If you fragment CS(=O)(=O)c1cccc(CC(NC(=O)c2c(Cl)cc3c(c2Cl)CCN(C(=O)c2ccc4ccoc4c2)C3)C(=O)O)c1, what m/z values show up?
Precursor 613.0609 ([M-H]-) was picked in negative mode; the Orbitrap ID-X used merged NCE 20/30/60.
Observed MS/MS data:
{"peaks": [[63.962, 27, "O2S-"], [78.986, 18, "CH3O2S-"], [117.071, 9], [154.009, 9], [169.033, 25, "C8H9O2S-"], [179.004, 5], [181.033, 15, "C9H9O2S-"], [194.028, 13, "C9H8NO2S-"], [196.043, 4, "C9H10NO2S-"], [222.022, 4, "C10H8NO3S-"], [224.038, 6, "C10H10NO3S-"], [225.022, 92], [268.027, 35], [364.060, 11], [533.092, 23, "C28H22ClN2O5S-"], [613.058, 100, "C29H23Cl2N2O7S-"]]}
